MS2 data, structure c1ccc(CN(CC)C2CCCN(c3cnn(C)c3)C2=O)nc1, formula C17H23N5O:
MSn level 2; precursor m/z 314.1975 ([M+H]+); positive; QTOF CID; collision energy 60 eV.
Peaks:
150.1033 (999), 165.1142 (661), 108.0559 (637), 107.0607 (525), 92.0496 (304), 148.0872 (193), 80.0493 (185), 111.0919 (140), 82.0651 (96), 95.0608 (91), 83.0605 (80), 110.0713 (74)
CCS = 175.4
